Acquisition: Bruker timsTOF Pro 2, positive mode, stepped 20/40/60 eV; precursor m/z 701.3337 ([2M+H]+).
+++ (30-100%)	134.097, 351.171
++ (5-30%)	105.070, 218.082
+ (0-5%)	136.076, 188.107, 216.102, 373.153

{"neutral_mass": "350.1630", "precursor_ion": "C42H45N4O6+", "fragments": "351.171 C21H23N2O3+; 134.097 C9H12N+; 105.070 C8H9+", "formula": "C21H22N2O3", "rdbe": "12", "groups": "amide, lactam, benzene ring", "smiles": "O=C1CC(C(=O)N2CCOc3ccccc32)CN1CCc1ccccc1"}
